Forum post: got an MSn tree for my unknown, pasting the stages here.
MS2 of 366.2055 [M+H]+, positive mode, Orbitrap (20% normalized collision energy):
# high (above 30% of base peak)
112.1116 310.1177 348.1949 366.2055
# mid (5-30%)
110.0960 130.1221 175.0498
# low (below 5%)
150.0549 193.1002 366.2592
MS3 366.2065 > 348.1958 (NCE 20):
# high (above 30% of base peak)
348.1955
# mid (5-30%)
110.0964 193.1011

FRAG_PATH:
C23H28NO3+ -(H2O)-> C23H26NO2+
formula	C23H27NO3
smiles	CN1CCCCC1COC(=O)C1(O)c2ccccc2CCc2ccccc21
